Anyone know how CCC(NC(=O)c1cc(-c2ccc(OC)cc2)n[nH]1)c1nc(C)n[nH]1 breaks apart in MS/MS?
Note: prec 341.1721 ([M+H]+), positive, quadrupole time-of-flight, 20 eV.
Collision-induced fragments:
124.087:100[C6H10N3+] 201.066:28[C11H9N2O2+] 218.093:23[C11H12N3O2+] 323.161:3[C17H19N6O+] 324.149:3 341.172:39[C17H21N6O2+]
CCS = 190.8
